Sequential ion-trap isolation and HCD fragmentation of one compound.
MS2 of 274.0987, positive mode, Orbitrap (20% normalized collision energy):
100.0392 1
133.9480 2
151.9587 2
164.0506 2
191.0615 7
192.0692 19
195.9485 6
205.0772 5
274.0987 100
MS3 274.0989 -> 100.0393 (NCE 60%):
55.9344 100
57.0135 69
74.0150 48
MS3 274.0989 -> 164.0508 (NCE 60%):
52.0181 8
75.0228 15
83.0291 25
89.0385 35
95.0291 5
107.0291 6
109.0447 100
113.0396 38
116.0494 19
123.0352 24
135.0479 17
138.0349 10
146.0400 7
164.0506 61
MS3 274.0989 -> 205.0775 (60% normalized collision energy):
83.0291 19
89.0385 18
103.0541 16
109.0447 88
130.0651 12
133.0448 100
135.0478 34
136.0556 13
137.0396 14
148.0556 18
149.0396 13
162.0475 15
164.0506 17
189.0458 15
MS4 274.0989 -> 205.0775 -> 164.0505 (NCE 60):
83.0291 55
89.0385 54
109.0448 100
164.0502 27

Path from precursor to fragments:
C14H13FN3O2+ -(C10H7FN2)-> C4H6NO2+
C14H13FN3O2+ -(C5H6N2O)-> C9H7FNO+
C14H13FN3O2+ -(C3H3NO)-> C11H10FN2O+ -(C2H3N)-> C9H7FNO+
- Adduct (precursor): [M+H]+
- What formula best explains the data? C14H12FN3O2
- SMILES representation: Cn1nccc1-c1ccc(F)cc1OCc1ccon1
